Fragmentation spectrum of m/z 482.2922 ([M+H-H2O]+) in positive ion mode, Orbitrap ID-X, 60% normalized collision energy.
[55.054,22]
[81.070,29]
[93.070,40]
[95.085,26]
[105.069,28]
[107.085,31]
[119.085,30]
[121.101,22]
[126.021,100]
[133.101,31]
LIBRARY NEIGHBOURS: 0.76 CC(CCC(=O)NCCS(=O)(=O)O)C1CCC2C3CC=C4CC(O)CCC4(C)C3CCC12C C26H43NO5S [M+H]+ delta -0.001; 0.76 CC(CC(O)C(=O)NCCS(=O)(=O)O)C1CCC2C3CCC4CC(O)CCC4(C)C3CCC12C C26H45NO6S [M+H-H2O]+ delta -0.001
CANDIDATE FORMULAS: C24H44F3NO4S (+2.4 ppm), C26H45NO6S (-2.5 ppm), C25H38ClN9 (+3.2 ppm), C20H43F2N7OS2 (+3.3 ppm), C27H43F2NO3S (+4.6 ppm); 50 CHNOPSFCl formulas within 5 ppm
FORMULA: C26H45NO6S
CLASS: Steroids and steroid derivatives / Bile acids, alcohols and derivatives
NP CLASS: Terpenoids; Steroids; Cholane steroids
GROUPS: amide; alcohol; sulfonic acid; steroid-type tetracycle
SMILES: C(CC(=O)NCCS(=O)(=O)O)C(C)C1CCC2C3C(O)CC4CC(O)CCC4(C)C3CCC12C
REPORTED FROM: Homo sapiens
